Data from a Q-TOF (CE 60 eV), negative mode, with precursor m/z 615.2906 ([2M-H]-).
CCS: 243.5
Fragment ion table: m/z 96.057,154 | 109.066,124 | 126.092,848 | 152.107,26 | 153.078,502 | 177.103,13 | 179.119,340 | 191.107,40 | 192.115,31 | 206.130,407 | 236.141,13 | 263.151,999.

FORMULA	C14H20N4O4
GROUPS	carboxylic acid; amide; pyrazole
SMILES	CNC(=O)Cn1cc(NC(=O)C(C(=O)O)C2CCCC2)cn1
